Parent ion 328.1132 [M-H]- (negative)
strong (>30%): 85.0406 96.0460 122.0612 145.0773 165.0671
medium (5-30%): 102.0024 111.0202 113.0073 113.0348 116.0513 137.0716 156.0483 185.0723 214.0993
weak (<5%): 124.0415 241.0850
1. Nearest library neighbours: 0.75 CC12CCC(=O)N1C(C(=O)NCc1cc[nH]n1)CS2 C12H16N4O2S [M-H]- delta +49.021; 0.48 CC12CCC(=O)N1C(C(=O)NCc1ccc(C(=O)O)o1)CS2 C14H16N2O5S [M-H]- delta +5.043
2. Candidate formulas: C17H19N3O2S (+2.1 ppm), C15H24NO3PS (-3.0 ppm), C14H18ClF2N5 (-4.3 ppm), C17H16FN3O3 (+8.8 ppm), C14H20F5NS (-9.7 ppm); 54 CHNOPSFCl formulas within 10 ppm
3. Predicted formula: C17H19N3O2S
4. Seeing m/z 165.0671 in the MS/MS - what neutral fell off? C9H9NS
5. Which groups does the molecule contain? amide; lactam; thioether; benzene ring; indole
6. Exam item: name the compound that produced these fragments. N-[(1H-indol-2-yl)methyl]-7a-methyl-5-oxo-hexahydropyrrolo[2,1-b][1,3]thiazole-3-carboxamide
7. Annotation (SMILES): CC12CCC(=O)N1C(C(=O)NCc1cc3ccccc3[nH]1)CS2
8. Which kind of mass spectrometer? Bruker timsTOF Pro 2
9. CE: 40 eV
10. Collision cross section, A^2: 184.1
